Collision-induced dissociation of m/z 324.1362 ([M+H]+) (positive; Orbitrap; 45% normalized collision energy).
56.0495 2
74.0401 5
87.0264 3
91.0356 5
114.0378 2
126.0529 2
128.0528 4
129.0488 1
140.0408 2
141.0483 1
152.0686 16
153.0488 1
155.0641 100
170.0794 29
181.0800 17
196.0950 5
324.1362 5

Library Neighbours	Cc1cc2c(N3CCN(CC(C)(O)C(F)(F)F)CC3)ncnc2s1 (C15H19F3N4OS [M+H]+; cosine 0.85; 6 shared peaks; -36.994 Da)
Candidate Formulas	C9H22N7O2PS (-1.3 ppm), C13H20F3N3OS (+3.1 ppm), C15H21N3O3S (-4.5 ppm); 22 CHNOPSFCl formulas within 5 ppm
Formula	C13H20F3N3OS
Fragments	196.0950 C8H13F3NO+, 170.0794 C6H11F3NO+, 155.0641 C7H11N2S+, 152.0686 C6H9F3N+, 91.0356 C4H5F2+
Smiles	CCc1cnc(N2CCN(CC(C)(O)C(F)(F)F)CC2)s1
